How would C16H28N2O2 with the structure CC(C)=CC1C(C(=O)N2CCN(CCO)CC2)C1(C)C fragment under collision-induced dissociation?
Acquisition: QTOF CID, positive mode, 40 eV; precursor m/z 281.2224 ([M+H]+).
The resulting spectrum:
m/z:
79.0543, 81.0699, 91.0542, 93.0700, 95.0858, 105.0701, 107.0865, 109.0648, 121.1012, 123.1171, 131.1178, 151.1123
Intensity:
22, 100, 6, 7, 21, 11, 7, 19, 9, 73, 66, 6
annotation:
C6H7+, C6H9+, C7H7+, C7H9+, C7H11+, C8H9+, C8H11+, C7H9O+, C9H13+, C9H15+, C6H15N2O+, C10H15O+
Collision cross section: 179.8
